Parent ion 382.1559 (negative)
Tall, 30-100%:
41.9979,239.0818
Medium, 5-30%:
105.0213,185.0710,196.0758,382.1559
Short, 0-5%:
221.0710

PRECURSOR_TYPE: [M-H]-. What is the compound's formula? C24H21N3O2. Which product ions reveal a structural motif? 41.9979 = cyanate. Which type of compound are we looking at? Indoles and derivatives / Indoles. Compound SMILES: O=C(NCCc1c[nH]c2ccccc12)c1cc2occc2n1Cc1ccccc1. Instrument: Orbitrap ID-X. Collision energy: NCE 30.
